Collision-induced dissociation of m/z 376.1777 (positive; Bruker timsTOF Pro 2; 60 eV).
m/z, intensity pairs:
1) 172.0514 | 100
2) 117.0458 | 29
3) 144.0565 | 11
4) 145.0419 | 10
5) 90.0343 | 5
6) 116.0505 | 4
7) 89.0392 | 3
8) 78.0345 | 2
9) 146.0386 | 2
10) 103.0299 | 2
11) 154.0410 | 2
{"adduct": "[M+H]+", "neutral_mass": "375.1695", "precursor_ion": "C21H22N5O2+", "fragments": "172.0514 C9H6N3O+; 144.0565 C8H6N3+; 117.0458 C7H5N2+", "formula": "C21H21N5O2", "rdbe": "14", "groups": "amide, lactam, benzene ring, pyridine, pyrazole", "name": "N-methyl-N-(2-oxo-1-phenylpiperidin-3-yl)-2-(1H-pyrazol-1-yl)pyridine-3-carboxamide", "smiles": "CN(C(=O)c1cccnc1-n1cccn1)C1CCCN(c2ccccc2)C1=O"}
